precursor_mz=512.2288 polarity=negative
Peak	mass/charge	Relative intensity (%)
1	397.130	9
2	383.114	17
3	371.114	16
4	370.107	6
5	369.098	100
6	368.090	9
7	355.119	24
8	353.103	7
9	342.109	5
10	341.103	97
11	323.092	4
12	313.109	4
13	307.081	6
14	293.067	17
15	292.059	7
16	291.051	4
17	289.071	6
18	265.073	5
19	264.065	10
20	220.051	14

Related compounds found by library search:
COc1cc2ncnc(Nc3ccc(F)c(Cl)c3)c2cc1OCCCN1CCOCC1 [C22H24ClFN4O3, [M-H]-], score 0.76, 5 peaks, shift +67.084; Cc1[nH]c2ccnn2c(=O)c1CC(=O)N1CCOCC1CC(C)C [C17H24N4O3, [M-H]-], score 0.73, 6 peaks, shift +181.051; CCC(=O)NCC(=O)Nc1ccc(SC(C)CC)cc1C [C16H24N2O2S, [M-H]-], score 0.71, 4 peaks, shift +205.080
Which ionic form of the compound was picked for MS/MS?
[M-H]-
What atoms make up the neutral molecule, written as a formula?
C29H31N5O4
Structure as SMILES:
COc1cc2c(Nc3ccc(NC(=O)c4ccccc4)cc3)ncnc2cc1OCCCN1CCOCC1
Instrument:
Orbitrap ID-X
CE:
NCE 60%
